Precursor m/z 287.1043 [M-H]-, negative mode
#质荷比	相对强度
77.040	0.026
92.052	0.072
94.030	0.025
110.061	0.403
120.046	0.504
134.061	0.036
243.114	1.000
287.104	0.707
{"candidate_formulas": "C9H22Cl2N4O2 (-1.4 ppm), C15H16N2O4 (+2.0 ppm), C12H17FN2O5 (-2.0 ppm); 38 CHNOPSFCl formulas within 10 ppm", "formula": "C15H16N2O4", "smiles": "c1ccc(C(=O)O)cc1C(=O)NCCc1c(C)noc1C", "name": "3-{[2-(3,5-dimethyl-1,2-oxazol-4-yl)ethyl]carbamoyl}benzoic acid", "instrument": "Bruker timsTOF Pro 2", "collision_energy": "stepped 20/40/60 eV", "ccs": "176.9"}
